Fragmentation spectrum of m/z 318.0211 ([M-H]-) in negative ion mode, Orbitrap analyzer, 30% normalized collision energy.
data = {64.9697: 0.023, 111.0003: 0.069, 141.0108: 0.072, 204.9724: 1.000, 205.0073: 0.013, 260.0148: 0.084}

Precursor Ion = C12H13ClNO5S-
Fragments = 260.0148 C10H11ClNO3S-, 204.9724 C7H6ClO3S-, 141.0108 C7H6ClO-, 111.0003 C6H4Cl-
Formula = C12H14ClNO5S
Rdbe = 6
Groups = carboxylic acid, methoxy, sulfonamide, benzene ring, aryl chloride
Smiles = C=CCN(CC(=O)O)S(=O)(=O)c1ccc(OC)c(Cl)c1
